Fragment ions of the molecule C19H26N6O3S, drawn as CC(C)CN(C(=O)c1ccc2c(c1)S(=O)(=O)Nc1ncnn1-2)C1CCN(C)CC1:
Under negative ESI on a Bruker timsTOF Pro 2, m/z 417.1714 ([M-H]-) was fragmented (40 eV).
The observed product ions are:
147.986 60
156.044 79
170.060 25
212.058 193
256.121 216
281.115 22
297.147 21
298.192 64
309.146 113
314.187 52
329.197 184
353.210 999
357.192 34
417.172 312
